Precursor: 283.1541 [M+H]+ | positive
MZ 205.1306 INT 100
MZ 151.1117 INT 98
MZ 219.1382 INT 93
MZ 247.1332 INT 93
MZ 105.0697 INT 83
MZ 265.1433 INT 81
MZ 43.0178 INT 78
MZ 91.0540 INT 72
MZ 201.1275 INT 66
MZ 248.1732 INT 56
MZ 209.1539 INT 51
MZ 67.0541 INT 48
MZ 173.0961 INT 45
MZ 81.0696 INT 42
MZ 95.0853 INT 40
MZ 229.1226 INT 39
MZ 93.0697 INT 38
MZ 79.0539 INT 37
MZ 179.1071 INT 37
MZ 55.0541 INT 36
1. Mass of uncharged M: 282.1467
2. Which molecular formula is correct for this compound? C15H22O5
3. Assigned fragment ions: 247.1332 C15H19O3+; 219.1382 C14H19O2+; 151.1117 C10H15O+
4. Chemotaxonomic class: Terpene lactones
5. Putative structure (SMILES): C1CC2(C)OOC34C(OC(=O)C(C)C3CCC(C)C14)O2
6. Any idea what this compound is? artemisinin
7. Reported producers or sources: Artemisia annua, Artemisia herba-alba, Artemisia carvifolia, Artemisia apiacea, among others
8. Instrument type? Orbitrap ID-X
9. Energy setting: NCE 15/20/60 merged
